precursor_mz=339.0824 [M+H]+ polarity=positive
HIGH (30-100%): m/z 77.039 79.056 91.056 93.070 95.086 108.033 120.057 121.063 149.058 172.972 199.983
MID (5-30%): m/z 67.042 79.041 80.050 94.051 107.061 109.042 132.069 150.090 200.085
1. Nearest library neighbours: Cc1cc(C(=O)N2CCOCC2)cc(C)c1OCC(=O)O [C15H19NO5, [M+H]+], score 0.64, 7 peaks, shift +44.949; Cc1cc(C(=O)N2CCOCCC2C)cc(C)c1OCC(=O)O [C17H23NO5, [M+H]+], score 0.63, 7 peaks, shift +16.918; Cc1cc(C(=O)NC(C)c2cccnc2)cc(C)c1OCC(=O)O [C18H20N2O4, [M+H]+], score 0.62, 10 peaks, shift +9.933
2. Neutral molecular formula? C14H19BrN4O
3. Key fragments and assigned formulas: 149.058 C7H7N3O+, 120.057 C6H6N3+, 91.056 C7H7+, 79.056 C6H7+, 77.039 C6H5+
4. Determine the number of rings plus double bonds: 7
5. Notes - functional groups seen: amide; primary amine; pyrazole; aryl bromide
6. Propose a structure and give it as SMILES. NC1CC2CC(C(=O)N3CCn4ncc(Br)c4C3)CC12
7. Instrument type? Bruker timsTOF Pro 2
8. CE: 60 eV
9. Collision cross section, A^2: 170.3
